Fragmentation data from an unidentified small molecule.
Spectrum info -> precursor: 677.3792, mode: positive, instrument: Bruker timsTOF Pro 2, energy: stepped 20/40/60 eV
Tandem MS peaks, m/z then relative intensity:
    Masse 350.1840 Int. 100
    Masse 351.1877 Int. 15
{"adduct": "[2M+Na]+", "neutral_mass": "327.1947", "precursor_ion": "C38H50N6NaO4+", "fragments": "350.1840 C19H25N3NaO2+", "formula": "C19H25N3O2", "rdbe": "9", "groups": "amide, benzene ring, pyrazole", "smiles": "Cc1cccc2c1OCCC2NC(=O)c1cc(C)n(C(C)(C)C)n1"}
